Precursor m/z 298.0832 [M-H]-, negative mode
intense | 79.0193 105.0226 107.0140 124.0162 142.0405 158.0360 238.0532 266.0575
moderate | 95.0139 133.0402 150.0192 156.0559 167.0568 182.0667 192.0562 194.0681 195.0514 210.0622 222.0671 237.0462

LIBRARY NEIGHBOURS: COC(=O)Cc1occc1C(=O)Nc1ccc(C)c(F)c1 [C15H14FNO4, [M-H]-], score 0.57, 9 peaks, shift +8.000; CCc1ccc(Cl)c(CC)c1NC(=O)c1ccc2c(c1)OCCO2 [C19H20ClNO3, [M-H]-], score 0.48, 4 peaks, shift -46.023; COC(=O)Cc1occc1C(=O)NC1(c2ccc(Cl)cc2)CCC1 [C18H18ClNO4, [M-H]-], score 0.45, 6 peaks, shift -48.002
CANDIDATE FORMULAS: C15H13N3O4 (-0.4 ppm), C15H16ClF2NO (+5.4 ppm), C13H18NO5P (-6.0 ppm); 41 CHNOPSFCl formulas within 10 ppm
FORMULA: C15H13N3O4
SMILES: c1(NC(=O)c2ccoc2CC(=O)OC)ccc2[nH]ncc2c1
NAME: methyl 2-{3-[(1H-indazol-5-yl)carbamoyl]furan-2-yl}acetate
INSTRUMENT: Bruker timsTOF Pro 2
COLLISION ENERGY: 40 eV
CCS: 168.1
